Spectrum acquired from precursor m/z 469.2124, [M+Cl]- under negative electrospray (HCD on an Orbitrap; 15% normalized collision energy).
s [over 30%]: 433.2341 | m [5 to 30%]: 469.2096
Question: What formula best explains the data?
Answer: C24H30N6O2
Question: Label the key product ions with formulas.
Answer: 433.2341 C24H29N6O2-
Question: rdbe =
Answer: 13
Question: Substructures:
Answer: amide; alcohol; aniline nitrogen; benzene ring; piperidine; pyrazole; pyrimidine
Question: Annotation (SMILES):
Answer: C(O)CC1CCCCN1c1cc(Nc2cccc(NC(=O)C=C)c2)n2ncc(CC)c2n1
Question: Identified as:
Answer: CDK12-IN-E9
